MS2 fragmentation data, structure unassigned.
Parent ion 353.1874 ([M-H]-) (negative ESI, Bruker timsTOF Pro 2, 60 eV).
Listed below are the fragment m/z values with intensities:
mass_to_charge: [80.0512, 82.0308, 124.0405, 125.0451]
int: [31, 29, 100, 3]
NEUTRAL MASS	354.1943
PRECURSOR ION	C21H25N2O3-
FRAGMENTS	124.0405 C6H6NO2-, 82.0308 C4H4NO-, 80.0512 C5H6N-
FORMULA	C21H26N2O3
RDBE	10
GROUPS	amide, benzene ring, pyridine, piperidine
SMILES	Cc1ccc(C2CCCCN2C(=O)CCn2c(C)cc(O)cc2=O)cc1
